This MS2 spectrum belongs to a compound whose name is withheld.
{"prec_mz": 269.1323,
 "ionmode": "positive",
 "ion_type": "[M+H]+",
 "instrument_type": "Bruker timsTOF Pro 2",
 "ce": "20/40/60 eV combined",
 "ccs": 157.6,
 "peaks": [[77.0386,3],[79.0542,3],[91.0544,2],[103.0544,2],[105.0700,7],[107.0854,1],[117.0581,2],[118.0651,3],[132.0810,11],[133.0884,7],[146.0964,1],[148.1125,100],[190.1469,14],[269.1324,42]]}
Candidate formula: C13H20N2O2S
Molecular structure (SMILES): Cc1cccc(N2CCN(S(C)(=O)=O)CC2)c1C
